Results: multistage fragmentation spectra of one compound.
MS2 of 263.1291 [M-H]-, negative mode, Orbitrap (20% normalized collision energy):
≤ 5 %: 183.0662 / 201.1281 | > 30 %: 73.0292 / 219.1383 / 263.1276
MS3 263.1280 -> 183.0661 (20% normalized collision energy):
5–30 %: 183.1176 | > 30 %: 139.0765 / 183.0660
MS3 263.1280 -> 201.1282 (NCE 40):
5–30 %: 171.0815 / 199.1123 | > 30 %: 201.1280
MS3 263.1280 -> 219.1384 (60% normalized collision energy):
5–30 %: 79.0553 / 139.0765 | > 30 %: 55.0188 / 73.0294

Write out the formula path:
C15H19O4- -(CH2O3)-> C14H17O-
C15H19O4- -(CO2)-> C14H19O2-
1. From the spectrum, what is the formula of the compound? C15H20O4
2. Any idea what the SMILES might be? CC1=CC2OC(=O)C(C)C2CCC(C(=O)O)=CCC1
